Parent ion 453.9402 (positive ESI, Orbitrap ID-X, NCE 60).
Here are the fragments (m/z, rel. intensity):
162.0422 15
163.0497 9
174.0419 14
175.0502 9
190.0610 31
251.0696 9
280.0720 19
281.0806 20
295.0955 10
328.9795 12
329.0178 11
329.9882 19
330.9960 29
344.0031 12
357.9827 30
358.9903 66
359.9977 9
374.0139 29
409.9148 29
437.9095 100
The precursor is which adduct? [M+H]+. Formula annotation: C16H13Br2N3O3. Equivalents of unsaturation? 11. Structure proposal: COc1cc2ncnc(Nc3cc(Br)c(O)c(Br)c3)c2cc1OC. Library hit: WHI-P97.
